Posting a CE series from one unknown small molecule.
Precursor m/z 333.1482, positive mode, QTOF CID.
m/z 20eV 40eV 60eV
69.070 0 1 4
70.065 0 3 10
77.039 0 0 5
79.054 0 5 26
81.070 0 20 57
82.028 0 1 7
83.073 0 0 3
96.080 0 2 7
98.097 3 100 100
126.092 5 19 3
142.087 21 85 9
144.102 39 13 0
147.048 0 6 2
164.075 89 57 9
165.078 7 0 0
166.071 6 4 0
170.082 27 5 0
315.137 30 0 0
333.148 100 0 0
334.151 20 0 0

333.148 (C14H25N2O5S+) dominates at low energy and 98.097 (C6H12N+) at high energy.
Q: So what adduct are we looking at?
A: [M+H]+
Q: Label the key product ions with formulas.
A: 315.137 C14H23N2O4S+, 170.082 C8H12NO3+, 164.075 C6H14NO2S+, 144.102 C7H14NO2+, 142.087 C7H12NO2+, 126.092 C7H12NO+, 98.097 C6H12N+, 81.070 C6H9+
Q: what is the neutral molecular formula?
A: C14H24N2O5S
Q: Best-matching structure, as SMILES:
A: CC1CC(C(=O)O)CN(C(=O)NCC2CCCCS2(=O)=O)C1
